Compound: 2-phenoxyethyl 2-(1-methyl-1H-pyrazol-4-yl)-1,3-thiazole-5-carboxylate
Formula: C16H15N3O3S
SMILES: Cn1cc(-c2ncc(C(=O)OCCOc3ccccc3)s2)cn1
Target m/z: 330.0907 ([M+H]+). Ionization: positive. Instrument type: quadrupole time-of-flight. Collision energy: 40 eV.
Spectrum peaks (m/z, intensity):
**big peaks (above 30% of base peak)** 210.0339
**mid-size peaks (5-30%)** 125.0170,141.9962,153.9964,164.0281,165.0352,166.0436,169.0073,183.0229,195.0104,212.0299
**small peaks (below 5%)** 98.0062
